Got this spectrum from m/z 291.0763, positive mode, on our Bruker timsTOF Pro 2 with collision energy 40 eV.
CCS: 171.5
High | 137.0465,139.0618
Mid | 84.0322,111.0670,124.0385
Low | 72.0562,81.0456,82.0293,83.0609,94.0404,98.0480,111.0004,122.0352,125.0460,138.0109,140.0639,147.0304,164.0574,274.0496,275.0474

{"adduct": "[M+H]+", "formula": "C12H11ClN6O", "fragments": "274.0496 C12H9ClN5O+; 147.0304 C6H3N4O+; 111.0670 C4H7N4+", "neutral_losses": "H3N (ammonia) to 274.0496", "rdbe": "10", "smiles": "n1[nH]c(N)c(-c2nc(-c3cccc(Cl)c3)no2)c1NC"}
